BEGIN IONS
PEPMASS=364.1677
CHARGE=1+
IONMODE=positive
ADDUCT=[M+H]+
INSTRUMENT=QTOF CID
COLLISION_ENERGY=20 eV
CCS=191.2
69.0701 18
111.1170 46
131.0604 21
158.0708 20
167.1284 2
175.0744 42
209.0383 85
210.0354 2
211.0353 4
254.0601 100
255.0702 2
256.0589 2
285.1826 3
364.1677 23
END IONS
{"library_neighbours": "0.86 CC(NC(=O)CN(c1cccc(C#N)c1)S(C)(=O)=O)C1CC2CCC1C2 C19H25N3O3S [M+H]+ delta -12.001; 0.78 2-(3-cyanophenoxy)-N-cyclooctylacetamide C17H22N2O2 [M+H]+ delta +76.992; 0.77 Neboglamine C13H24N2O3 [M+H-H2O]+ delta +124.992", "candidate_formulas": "C11H22FN9O2S (+0.8 ppm), C14H29F3NO2PS (-1.2 ppm), C18H25N3O3S (-3.4 ppm), C12H23FN7O3P (+5.6 ppm), C21H21N3O3 (+5.9 ppm); 66 CHNOPSFCl formulas within 10 ppm", "formula": "C18H25N3O3S", "fragments": "158.0708 C9H8N3+; 131.0604 C8H7N2+; 111.1170 C8H15+", "smiles": "CS(=O)(=O)N(CC(=O)NC1CCCCCCC1)c1cccc(C#N)c1"}
